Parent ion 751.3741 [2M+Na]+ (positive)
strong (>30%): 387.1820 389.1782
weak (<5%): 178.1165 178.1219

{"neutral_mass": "364.1918", "formula": "C20H29ClN2O2", "smiles": "COCC1(C2CCC2)CN(C(=O)NC(c2ccccc2Cl)C(C)C)C1", "instrument": "Bruker timsTOF Pro 2", "collision_energy": "60 eV", "ccs": "280.5"}
